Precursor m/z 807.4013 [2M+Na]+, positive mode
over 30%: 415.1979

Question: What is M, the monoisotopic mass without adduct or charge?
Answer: 392.2073
Question: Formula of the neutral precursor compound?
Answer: C20H24N8O
Question: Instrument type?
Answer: Bruker timsTOF Pro 2
Question: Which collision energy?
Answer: 60 eV
Question: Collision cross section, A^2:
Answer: 276.0
